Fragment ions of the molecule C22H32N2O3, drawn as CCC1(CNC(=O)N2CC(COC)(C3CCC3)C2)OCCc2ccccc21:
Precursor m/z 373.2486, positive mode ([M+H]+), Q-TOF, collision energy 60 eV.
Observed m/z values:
mz,intensity,formula
67.055,11,C5H7+
77.039,73,C6H5+
79.055,100,C6H7+
81.071,20,C6H9+
91.055,81,C7H7+
93.070,19,C7H9+
94.066,9,C6H8N+
95.086,22,C7H11+
105.070,31,C8H9+
107.086,7,C8H11+
115.055,16,C9H7+
128.063,32,C10H8+
129.070,58,C10H9+
141.070,17,C11H9+
142.078,40,C11H10+
144.081,7,C10H10N+
145.089,9,C10H11N+
156.138,9,C9H18NO+
